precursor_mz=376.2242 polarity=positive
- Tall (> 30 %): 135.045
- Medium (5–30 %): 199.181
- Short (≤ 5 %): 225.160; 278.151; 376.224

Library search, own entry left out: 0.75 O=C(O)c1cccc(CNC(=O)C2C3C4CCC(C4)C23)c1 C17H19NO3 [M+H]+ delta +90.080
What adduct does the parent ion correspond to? [M+H]+
Neutral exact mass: 375.2158
Formula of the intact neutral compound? C20H29N3O4
Putative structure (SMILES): CCC(CC)C(=O)N1CCC(NC(=O)NCc2ccc3c(c2)OCO3)CC1
Instrument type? Bruker timsTOF Pro 2
Energy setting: 20 eV
Collision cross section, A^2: 190.3
